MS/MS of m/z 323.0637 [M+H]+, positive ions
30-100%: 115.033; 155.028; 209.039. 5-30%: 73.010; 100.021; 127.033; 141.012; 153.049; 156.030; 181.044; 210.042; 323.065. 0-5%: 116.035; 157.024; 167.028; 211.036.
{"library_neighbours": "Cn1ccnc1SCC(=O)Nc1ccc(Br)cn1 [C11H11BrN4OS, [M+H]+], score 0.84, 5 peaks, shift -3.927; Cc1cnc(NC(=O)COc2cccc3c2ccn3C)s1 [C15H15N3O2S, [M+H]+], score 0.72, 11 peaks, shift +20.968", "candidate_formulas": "C13H6N8O3 (+0.4 ppm), C11H15ClN2O7 (-1.1 ppm), C13H14N4O2S2 (+1.9 ppm), C10H12F6N2OS (-3.2 ppm), C16H16FO2PS (-8.8 ppm); 97 CHNOPSFCl formulas within 10 ppm", "formula": "C13H14N4O2S2", "name": "(1R,2R)-N1,N2-bis(5-methyl-1,3-thiazol-2-yl)cyclopropane-1,2-dicarboxamide", "smiles": "Cc1cnc(NC(=O)C2CC2C(=O)Nc2ncc(C)s2)s1", "instrument": "Bruker timsTOF Pro 2", "collision_energy": "stepped 20/40/60 eV", "ccs": "174.0"}
